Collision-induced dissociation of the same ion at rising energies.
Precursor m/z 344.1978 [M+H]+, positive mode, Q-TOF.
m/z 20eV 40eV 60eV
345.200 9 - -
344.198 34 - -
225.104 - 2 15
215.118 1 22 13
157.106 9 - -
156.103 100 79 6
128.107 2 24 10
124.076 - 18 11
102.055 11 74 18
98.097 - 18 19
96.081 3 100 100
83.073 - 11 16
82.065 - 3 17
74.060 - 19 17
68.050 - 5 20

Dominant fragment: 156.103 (C8H14NO2+) at low energy, 96.081 (C6H10N+) at high energy.
Formula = C19H25N3O3
Smiles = COC(=O)CN1CCC(Nc2ccc(C)c(-c3nc(C)co3)c2)CC1
Name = methyl 2-(4-{[4-methyl-3-(4-methyl-1,3-oxazol-2-yl)phenyl]amino}piperidin-1-yl)acetate
